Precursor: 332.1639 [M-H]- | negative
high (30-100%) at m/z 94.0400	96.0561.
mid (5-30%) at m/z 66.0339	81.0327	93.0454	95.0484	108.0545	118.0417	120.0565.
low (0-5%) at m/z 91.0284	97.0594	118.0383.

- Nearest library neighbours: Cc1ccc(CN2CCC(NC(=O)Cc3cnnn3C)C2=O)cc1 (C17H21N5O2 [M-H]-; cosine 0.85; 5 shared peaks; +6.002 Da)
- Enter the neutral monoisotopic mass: 333.1713
- Formulas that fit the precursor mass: C15H20FN7O (-0.5 ppm), C12H21F2N7O2 (-3.9 ppm), C22H23NO2 (-5.1 ppm), C10H26F2N5O3P (-8.9 ppm); 33 CHNOPSFCl formulas within 10 ppm
- Anyone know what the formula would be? C15H20FN7O
- Precursor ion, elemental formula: C15H19FN7O-
- Formula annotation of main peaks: 120.0565 C6H6N3-, 96.0561 C4H6N3-, 94.0400 C4H4N3-, 93.0454 C5H5N2-, 81.0327 C5H5O-
- Degree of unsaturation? 9
- Molecular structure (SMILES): CN(CC1CC(F)CN1c1cccnn1)C(=O)Nc1ccnn1C
- Instrument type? Bruker timsTOF Pro 2
- Which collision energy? 60 eV
- CCS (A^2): 183.0
